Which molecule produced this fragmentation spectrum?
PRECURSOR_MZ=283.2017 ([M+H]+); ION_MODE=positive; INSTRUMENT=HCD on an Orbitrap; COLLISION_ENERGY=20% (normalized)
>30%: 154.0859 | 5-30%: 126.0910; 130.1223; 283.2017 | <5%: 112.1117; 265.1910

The [M+H]+ assignment implies a neutral mass of 283.2017 - 1.0073 = 282.1944 Da.
My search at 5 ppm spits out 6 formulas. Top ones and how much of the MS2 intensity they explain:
C15H26N2O3 +0.3 ppm, 100%
C8H26N8OS -2.1 ppm, 20%
C10H27ClN6O +3.3 ppm, 18%
C12H27FN2O4 -3.8 ppm, 19%
C9H27N6O2P +3.9 ppm, 19%
No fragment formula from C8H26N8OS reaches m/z 154.0859, yet C15H26N2O3 explains it as C8H12NO2+.
Best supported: C15H26N2O3, mass error +0.3 ppm, RDBE 4.
Reading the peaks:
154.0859 C8H12NO2+, loss of C7H15NO
130.1223 C7H16NO+, loss of C8H11NO2
126.0910 C7H12NO+, loss of C8H15NO2
Formula C15H26N2O3 - structure O=C1CCCCCN1CC(=O)N1CCCCC1CCO.
